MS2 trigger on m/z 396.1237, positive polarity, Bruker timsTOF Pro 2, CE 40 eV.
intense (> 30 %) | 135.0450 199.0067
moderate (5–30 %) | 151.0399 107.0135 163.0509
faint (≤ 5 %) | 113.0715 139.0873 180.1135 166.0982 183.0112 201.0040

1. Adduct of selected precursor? [M+H]+
2. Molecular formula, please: C17H21N3O6S
3. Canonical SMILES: CC(C)c1nnc(C2CN(S(=O)(=O)c3ccc4c(c3)OCCO4)CCO2)o1
4. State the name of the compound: 4-(2,3-dihydro-1,4-benzodioxine-6-sulfonyl)-2-[5-(propan-2-yl)-1,3,4-oxadiazol-2-yl]morpholine
